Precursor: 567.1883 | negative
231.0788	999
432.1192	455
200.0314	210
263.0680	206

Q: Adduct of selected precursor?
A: [M+Cl]-
Q: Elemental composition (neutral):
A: C29H27F3N6O
Q: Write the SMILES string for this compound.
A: Cc1ccc(C(=O)Nc2ccc(CN3CCN(C)CC3)c(C(F)(F)F)c2)cc1C#Cc1cnc2cccnn12
Q: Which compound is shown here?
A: Ponatinib
Q: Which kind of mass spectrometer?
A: Orbitrap ID-X
Q: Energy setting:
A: NCE 60%
